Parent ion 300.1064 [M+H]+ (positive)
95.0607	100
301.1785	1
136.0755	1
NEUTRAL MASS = 299.0983
CANDIDATE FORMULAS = C12H20F3NS2 (+0.7 ppm), C15H11F2N5 (+2.9 ppm), C11H19F2NO4S (-3.9 ppm), C12H15F2N5S (-8.4 ppm); 34 CHNOPSFCl formulas within 10 ppm
FORMULA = C15H11F2N5
FRAGMENTS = 95.0607 C5H7N2+
SMILES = Cn1cc(CNc2c(C#N)cnc3c(F)cc(F)cc23)cn1
INSTRUMENT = Bruker timsTOF Pro 2
COLLISION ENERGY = stepped 20/40/60 eV
CCS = 169.1
